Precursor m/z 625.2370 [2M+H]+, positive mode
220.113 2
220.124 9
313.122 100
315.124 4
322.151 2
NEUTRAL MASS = 312.1144
FORMULA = C14H20N2O4S
FRAGMENTS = 313.122 C14H21N2O4S+
SMILES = CCS(=O)(=O)Nc1ccc(NC(=O)C2CC2C)cc1OC
INSTRUMENT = Bruker timsTOF Pro 2
COLLISION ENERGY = 20 eV
CCS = 232.7
